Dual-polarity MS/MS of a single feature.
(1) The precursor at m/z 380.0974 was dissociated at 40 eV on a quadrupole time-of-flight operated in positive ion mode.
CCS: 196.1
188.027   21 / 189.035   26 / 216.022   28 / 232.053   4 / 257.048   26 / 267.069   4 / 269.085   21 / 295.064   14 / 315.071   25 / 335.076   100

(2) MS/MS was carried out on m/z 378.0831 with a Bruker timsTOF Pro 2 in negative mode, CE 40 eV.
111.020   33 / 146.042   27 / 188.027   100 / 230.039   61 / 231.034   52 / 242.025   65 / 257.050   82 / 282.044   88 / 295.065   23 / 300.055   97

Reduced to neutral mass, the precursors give 379.0901 from 380.0974 as [M+H]+; 379.0904 from 378.0831 as [M-H]-.
{"formula": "C18H16ClF2N3O2", "fragments": "from the [M-H]- precursor, 300.055 C15H11ClN3O2-; 282.044 C15H9ClN3O-; 231.034 C12H8ClN2O-; 188.027 C11H7ClN-; 111.020 C4H3N2O2-", "smiles": "NC(=O)C1(NC(=O)c2cncc(-c3ccc(Cl)cc3)c2)CC(C(F)F)C1", "name": "N-[1-carbamoyl-3-(difluoromethyl)cyclobutyl]-5-(4-chlorophenyl)pyridine-3-carboxamide"}
